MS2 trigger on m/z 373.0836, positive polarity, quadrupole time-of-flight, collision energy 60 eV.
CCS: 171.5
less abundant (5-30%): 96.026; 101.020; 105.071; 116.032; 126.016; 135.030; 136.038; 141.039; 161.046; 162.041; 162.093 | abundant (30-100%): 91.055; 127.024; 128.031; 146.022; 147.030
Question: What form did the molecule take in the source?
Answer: [M+H]+
Question: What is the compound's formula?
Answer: C16H15F3N2O3S
Question: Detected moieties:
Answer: sulfonamide; benzene ring; pyridine; morpholine; trifluoromethyl
Question: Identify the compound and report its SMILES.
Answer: O=S(=O)(c1ccc(C(F)(F)F)nc1)N1CCOCC1c1ccccc1
